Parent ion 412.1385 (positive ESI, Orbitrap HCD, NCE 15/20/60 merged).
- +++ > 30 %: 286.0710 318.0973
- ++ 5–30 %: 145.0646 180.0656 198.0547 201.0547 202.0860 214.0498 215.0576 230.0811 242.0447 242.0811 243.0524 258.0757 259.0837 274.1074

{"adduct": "[M+H]+", "formula": "C22H21NO7", "class": "Anilides", "smiles": "COC(=O)c1cc(OC)c(OC)cc1NC(=O)c1ccoc1COc1ccccc1"}
